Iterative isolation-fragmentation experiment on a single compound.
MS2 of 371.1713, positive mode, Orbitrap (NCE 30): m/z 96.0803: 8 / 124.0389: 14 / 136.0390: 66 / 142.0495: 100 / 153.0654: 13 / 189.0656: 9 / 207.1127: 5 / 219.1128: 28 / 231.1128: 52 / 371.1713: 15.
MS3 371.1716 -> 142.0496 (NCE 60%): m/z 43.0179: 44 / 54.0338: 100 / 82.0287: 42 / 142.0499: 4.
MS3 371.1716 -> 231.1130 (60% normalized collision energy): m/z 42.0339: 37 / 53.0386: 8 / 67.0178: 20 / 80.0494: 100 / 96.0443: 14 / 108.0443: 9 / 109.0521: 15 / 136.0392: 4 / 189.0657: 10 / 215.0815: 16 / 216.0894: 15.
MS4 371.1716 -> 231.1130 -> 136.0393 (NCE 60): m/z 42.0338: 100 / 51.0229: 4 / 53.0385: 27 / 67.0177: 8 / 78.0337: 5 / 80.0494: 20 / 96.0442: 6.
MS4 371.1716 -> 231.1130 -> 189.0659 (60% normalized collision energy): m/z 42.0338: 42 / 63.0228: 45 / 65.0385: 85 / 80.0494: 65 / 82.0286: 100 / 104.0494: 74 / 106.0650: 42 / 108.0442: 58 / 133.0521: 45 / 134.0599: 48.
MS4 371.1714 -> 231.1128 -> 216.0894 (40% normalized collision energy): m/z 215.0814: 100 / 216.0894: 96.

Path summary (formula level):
C19H23N4O4+ -(C6H8N2O2)-> C13H15N2O2+ -(C6H9N)-> C7H6NO2+
C19H23N4O4+ -(C6H8N2O2)-> C13H15N2O2+ -(C3H6)-> C10H9N2O2+
C19H23N4O4+ -(C6H8N2O2)-> C13H15N2O2+ -(CH3)-> C12H12N2O2+
{"adduct": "[M+H]+", "formula": "C19H22N4O4", "smiles": "Cc1nc(C(=O)N2CC3(CCN(C(=O)c4ccn(C)c(=O)c4)C3)C2)c(C)o1"}
